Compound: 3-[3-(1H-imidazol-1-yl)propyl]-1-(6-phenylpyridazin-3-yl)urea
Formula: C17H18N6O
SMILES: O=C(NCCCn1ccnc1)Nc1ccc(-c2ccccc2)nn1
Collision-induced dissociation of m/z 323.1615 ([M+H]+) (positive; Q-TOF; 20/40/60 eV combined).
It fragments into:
mzs = [69.0456, 77.0394, 84.0452, 126.1033, 152.0824, 155.0608, 172.0874, 198.0668, 255.1250, 323.1625]
intensities = [8, 5, 3, 7, 100, 7, 47, 19, 13, 2]
ann = ["C3H5N2+", "C6H5+", "C4H6NO+", "C6H12N3+", "C7H10N3O+", "C10H7N2+", "C10H10N3+", "C11H8N3O+", "C14H15N4O+", "C17H19N6O+"]
Ion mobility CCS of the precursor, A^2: 185.8
